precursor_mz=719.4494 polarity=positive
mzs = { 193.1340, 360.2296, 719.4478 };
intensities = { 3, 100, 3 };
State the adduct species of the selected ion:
[2M+H]+
Give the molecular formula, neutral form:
C20H29N3O3
Assigned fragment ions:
360.2296 C20H30N3O3+
Resolved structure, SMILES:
c1c(NC(=O)CNC(=O)C2CCCCC2)cccc1C(=O)N(CC)CC
Which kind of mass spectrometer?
Bruker timsTOF Pro 2
Collision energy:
20 eV
CCS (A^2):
275.8
